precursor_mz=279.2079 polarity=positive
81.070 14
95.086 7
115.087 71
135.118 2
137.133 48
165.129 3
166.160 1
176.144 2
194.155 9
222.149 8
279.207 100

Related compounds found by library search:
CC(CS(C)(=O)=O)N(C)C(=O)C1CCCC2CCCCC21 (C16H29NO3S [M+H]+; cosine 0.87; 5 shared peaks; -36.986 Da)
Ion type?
[M+H]+
Possible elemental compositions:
C13H27FN2O3 (+0.2 ppm), C16H26N2O2 (+4.3 ppm), C11H24F2N6 (-8.7 ppm), C9H23FN8O (+9.8 ppm); 9 CHNOPSFCl formulas within 10 ppm
What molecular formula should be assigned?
C16H26N2O2
Major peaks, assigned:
137.133 C10H17+, 115.087 C5H11N2O+, 81.070 C6H9+
SMILES:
N1(CC)CN(C(=O)C2CCC3CCCCC3C2)CC1=O
MS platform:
Bruker timsTOF Pro 2
Collision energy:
20 eV
